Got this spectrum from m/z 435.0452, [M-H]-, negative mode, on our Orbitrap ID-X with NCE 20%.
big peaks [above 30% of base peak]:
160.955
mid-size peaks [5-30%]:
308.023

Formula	C19H18Cl2N4O2S
Smiles	CSc1nnc(CNC(=O)COc2ccc(Cl)cc2Cl)n1-c1cccc(C)c1
